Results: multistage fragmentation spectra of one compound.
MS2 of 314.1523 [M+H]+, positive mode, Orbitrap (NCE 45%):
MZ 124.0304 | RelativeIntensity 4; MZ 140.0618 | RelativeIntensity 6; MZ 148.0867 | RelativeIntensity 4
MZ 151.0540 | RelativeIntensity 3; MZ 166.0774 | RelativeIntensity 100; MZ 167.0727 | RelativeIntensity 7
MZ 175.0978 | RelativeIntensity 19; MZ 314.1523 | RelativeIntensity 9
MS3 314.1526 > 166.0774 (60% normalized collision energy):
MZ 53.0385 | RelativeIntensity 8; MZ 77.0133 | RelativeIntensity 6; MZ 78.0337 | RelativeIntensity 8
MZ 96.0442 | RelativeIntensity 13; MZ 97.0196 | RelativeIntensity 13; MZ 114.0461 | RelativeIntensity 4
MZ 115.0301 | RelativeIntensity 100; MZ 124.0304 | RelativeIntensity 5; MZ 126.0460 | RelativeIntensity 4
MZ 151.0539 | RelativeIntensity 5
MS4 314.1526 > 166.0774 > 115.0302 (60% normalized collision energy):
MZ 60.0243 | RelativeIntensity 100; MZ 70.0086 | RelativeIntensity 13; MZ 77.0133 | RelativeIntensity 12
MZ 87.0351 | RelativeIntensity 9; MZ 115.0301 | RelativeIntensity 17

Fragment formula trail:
C15H17FN7+ -(C7H8N4)-> C8H9FN3+
Formula: C15H16FN7
Smiles: Cc1cc(N2CCN(c3ncc(F)cn3)CC2)n2nccc2n1
